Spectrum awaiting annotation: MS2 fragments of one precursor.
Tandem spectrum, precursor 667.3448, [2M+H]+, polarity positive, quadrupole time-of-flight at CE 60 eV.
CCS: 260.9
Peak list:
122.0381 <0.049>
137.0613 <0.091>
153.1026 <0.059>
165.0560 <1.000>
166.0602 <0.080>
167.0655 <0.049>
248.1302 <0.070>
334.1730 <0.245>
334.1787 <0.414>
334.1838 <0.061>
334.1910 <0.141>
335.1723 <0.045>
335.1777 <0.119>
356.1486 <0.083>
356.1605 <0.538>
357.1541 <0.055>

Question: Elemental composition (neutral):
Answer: C17H23N3O4
Question: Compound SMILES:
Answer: COc1cc(OC)cc(C(=O)N2CCCC(N3CCNC3=O)C2)c1
